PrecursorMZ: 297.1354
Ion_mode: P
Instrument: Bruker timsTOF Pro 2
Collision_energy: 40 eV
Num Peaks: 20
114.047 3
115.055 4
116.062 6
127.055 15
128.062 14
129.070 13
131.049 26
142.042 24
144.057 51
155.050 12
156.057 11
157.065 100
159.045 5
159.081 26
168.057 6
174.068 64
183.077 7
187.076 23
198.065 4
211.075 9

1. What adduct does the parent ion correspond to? [M+H]+
2. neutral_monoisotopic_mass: 296.1273
3. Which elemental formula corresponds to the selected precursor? C16H17N4O2+
4. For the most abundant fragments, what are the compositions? 187.076 C12H11O2+, 159.081 C11H11O+, 157.065 C11H9O+, 131.049 C9H7O+, 127.055 C10H7+
5. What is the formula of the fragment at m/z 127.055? C10H7+
6. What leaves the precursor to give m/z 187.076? C4H6N4
7. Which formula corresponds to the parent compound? C16H16N4O2
8. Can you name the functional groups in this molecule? methoxy; benzene ring
9. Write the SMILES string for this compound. n1(C2CC2)nnnc1COc1ccc2ccc(OC)cc2c1
10. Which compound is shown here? 1-cyclopropyl-5-{[(7-methoxynaphthalen-2-yl)oxy]methyl}-1H-1,2,3,4-tetrazole
